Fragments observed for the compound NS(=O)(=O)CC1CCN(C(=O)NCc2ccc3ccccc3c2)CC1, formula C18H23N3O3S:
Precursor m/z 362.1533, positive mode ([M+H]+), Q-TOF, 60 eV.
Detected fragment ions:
+++ (> 30 %) | 115.055,141.071 [C11H9+]
++ (5–30 %) | 98.097 [C6H12N+]
+ (≤ 5 %) | 79.054 [C6H7+],81.070 [C6H9+],82.065 [C5H8N+]
CCS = 186.9
